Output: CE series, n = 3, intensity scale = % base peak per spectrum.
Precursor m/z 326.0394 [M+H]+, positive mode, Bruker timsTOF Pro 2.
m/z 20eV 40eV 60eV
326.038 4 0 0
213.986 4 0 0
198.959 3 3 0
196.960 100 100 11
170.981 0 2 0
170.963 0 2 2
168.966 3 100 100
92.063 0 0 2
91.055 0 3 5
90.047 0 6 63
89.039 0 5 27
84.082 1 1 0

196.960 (C8H6BrO+) rules the low-energy spectrum, and 168.966 (C7H6Br+) rules the high-energy one.
Fragments: 196.960 C8H6BrO+, 168.966 C7H6Br+, 90.047 C7H6+, 89.039 C7H5+
Formula: C14H16BrNO3
Smiles: Cc1c(Br)cccc1C(=O)NC(C)(C(=O)O)C1CC1
Name: 2-[(3-bromo-2-methylphenyl)formamido]-2-cyclopropylpropanoic acid
